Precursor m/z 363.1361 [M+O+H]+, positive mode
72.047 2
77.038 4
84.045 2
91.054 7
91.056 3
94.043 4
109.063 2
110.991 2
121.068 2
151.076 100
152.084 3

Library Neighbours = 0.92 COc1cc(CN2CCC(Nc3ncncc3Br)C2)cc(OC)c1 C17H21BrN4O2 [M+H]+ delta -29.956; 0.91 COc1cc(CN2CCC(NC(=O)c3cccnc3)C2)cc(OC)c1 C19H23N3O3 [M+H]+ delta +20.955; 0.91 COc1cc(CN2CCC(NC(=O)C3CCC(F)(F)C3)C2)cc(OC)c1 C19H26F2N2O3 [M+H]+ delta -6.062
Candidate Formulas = C11H19FN8O2S (+1.0 ppm), C15H26ClF3OS (-1.7 ppm), C18H22N2O3S (-3.5 ppm), C10H24ClFN6O2S (-4.3 ppm), C13H25F2O6P (-5.1 ppm); 78 CHNOPSFCl formulas within 10 ppm
Formula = C18H22N2O3S
Fragments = 152.084 C9H12O2+, 151.076 C9H11O2+, 91.054 C7H7+, 77.038 C6H5+
Diagnostic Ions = 91.054 = benzyl/tropylium, 77.038 = phenyl
Smiles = COc1cc(CN2CCC(NC(=O)c3cccs3)C2)cc(OC)c1
Instrument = Bruker timsTOF Pro 2
Collision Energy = 40 eV
Ccs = 189.8
